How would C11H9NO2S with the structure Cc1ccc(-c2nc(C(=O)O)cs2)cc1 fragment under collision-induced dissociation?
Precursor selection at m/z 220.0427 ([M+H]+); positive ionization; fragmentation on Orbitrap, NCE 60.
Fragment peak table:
56.9791   100
84.9739   6
91.0538   16 [C7H7+]
103.0537   13
117.0568   13
130.0648   47
136.0213   4
142.0647   11
147.0256   14
159.0135   17 [C9H5NS+]
174.0368   25 [C10H8NS+]
